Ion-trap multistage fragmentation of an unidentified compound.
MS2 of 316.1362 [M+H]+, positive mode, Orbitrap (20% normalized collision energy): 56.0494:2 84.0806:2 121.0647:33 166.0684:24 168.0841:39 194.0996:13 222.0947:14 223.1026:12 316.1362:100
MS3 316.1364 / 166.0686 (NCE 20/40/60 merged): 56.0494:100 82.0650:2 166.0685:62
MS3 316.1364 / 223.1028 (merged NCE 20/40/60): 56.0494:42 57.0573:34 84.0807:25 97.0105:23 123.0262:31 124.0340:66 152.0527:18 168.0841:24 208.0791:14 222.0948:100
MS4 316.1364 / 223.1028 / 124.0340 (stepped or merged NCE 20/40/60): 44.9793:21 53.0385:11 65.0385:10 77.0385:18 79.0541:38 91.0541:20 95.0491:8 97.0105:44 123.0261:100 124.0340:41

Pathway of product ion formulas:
C18H22NO2S+, minus C9H10O2 gives C9H12NS+
C18H22NO2S+, minus C6H5O gives C12H17NOS+, minus C5H9NO gives C7H8S+
Q: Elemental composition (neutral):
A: C18H21NO2S
Q: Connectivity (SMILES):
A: CC(Oc1ccccc1)C(=O)N1CCC(c2ccsc2)CC1
